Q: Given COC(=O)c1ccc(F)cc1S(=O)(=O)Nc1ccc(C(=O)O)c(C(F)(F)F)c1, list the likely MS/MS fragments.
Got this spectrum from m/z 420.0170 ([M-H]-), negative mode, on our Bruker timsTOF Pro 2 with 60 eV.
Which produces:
<160.038, 100> C7H5F3N-, <252.046, 60>, <228.028, 45>, <212.032, 35>, <182.006, 34> C8H2F2NO2-, <280.040, 31>, <184.022, 26> C8H4F2NO2-, <136.020, 25>, <200.032, 24>, <256.022, 20>, <159.029, 16>, <164.015, 15> C8H3FNO2-, <158.022, 15> C7H3F3N-, <199.982, 15> C7H3FNO3S-, <162.000, 14> C8HFNO2-, <132.019, 12>
CCS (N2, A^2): 181.8
